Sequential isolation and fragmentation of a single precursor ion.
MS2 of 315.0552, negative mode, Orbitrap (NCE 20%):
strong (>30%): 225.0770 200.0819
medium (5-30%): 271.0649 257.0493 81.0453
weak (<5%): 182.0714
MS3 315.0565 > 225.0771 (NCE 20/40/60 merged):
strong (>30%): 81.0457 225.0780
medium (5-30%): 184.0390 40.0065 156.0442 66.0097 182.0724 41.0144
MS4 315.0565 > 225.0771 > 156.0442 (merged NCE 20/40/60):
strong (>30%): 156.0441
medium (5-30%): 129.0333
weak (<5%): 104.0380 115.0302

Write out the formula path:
C14H11N4O3S- -(C2H2O2S)-> C12H9N4O- -(C4H5O)-> C8H4N4-
Q: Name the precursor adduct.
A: [M-H]-
Q: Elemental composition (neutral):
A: C14H12N4O3S
Q: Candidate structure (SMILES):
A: C=CCn1c(=O)c2ccccc2n2c(SCC(=O)O)nnc12
